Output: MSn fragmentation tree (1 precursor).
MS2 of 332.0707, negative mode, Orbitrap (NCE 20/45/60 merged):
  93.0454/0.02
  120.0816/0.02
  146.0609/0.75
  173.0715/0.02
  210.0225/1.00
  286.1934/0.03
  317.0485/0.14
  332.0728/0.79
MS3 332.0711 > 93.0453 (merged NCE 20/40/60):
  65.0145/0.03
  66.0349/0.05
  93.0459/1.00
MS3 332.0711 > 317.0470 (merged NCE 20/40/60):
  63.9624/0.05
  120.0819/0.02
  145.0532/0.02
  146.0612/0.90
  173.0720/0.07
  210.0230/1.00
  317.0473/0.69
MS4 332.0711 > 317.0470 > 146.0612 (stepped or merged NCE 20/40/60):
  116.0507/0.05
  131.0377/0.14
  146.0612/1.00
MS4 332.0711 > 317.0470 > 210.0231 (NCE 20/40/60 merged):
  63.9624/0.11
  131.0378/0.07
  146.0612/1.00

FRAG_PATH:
C15H14N3O4S- -(C10H9NO4S)-> C5H5N2-
C15H14N3O4S- -(CH3)-> C14H11N3O4S- -(C5H3N2O3S)-> C9H8NO-
C15H14N3O4S- -(CH3)-> C14H11N3O4S- -(C5H3N2O)-> C9H8NO3S-
Adduct	[M-H]-
Formula	C15H15N3O4S
Smiles	COc1ccc(NS(=O)(=O)c2ccc3c(c2)CC(=O)N3C)cn1
Name	N-(6-methoxypyridin-3-yl)-1-methyl-2-oxo-2,3-dihydro-1H-indole-5-sulfonamide
